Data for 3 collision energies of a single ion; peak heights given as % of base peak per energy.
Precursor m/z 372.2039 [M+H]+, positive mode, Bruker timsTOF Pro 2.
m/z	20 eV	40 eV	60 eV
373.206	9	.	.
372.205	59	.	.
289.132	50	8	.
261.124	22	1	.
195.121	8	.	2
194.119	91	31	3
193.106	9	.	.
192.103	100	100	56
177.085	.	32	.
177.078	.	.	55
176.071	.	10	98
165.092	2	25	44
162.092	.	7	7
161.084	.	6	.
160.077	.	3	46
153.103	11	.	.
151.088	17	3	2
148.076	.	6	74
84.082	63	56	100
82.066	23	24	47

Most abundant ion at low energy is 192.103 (C11H14NO2+); at high energy it is 84.082 (C5H10N+).
formula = C19H25N5O3
smiles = COc1cc2c(cc1OC)CN(C(=O)c1cn(C3CCNCC3)nn1)CC2
